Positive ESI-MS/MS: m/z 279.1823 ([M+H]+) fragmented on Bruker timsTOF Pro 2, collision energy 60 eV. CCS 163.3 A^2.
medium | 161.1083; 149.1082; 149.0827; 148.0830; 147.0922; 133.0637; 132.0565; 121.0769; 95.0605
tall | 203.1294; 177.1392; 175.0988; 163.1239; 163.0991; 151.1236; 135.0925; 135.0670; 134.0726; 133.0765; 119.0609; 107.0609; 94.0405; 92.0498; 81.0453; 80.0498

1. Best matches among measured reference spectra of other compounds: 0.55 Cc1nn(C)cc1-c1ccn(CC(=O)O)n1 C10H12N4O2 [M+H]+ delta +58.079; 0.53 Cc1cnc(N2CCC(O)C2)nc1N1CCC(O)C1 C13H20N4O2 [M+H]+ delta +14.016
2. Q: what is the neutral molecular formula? C14H22N4O2
3. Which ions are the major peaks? 134.0726 C7H8N3+, 133.0765 C8H9N2+, 94.0405 C4H4N3+
4. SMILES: CCN1C(C)CN(c2ccnc(C(=O)OC)n2)CC1C
